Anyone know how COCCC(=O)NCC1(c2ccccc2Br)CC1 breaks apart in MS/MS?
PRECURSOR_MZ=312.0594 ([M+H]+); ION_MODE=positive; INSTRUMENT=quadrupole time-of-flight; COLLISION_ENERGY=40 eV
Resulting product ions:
MAJOR, above 30% of base peak at m/z 130.0784 / 129.0708.
MODERATE, 5-30% at m/z 115.0546 / 132.0814 / 168.9654 / 226.0239 / 147.1049 / 146.0972 / 128.0625.
MINOR, below 5% at m/z 118.0651.
